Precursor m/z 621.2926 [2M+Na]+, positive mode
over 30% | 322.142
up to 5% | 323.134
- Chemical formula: C18H21NO3
- Parent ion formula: C36H42N2NaO6+
- Fragment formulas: 322.142 C18H21NNaO3+
- Which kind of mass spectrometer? Bruker timsTOF Pro 2
- Energy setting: 20 eV
- CCS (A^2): 241.8
